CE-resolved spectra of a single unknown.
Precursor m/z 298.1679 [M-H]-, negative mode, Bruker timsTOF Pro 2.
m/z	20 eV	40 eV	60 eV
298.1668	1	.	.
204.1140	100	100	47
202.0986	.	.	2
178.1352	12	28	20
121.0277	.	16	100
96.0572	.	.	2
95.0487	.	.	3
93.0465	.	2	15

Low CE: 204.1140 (C11H14N3O-) most intense. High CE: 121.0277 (C5H3N3O-) most intense.
Major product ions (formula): 204.1140 C11H14N3O-; 178.1352 C10H16N3-; 121.0277 C5H3N3O-; 93.0465 C5H5N2-. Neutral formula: C16H21N5O. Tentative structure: O=C(Nc1cccnc1)Nc1cc(CC2CCCCC2)n[nH]1.
